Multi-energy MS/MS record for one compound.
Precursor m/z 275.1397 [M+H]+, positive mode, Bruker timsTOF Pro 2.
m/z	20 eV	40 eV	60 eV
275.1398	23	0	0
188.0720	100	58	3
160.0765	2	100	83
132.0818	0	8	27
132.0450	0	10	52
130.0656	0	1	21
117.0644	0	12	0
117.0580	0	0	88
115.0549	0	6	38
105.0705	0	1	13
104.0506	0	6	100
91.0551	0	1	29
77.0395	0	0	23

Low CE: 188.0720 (C11H10NO2+) most intense. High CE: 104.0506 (C7H6N+) most intense.
1. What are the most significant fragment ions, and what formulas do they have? 188.0720 C11H10NO2+; 160.0765 C10H10NO+; 132.0818 C9H10N+; 132.0450 C8H6NO+; 130.0656 C9H8N+; 117.0580 C8H7N+; 115.0549 C9H7+; 104.0506 C7H6N+
2. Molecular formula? C15H18N2O3
3. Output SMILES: O=C(c1cccc(N2CCCC2=O)c1)N1CCOCC1
